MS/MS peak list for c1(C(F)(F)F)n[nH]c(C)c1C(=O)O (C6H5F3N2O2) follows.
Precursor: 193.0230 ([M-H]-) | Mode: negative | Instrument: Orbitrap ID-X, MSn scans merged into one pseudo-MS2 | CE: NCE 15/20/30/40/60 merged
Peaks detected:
m_z 49.0081, rel_int 57
m_z 65.9984, rel_int 4
m_z 69.0144, rel_int 29
m_z 81.0143, rel_int 2
m_z 97.0093, rel_int 100
m_z 111.0000, rel_int 2
m_z 125.0043, rel_int 47
m_z 149.0328, rel_int 3
m_z 153.0103, rel_int 59
m_z 173.0161, rel_int 100
m_z 193.0223, rel_int 23
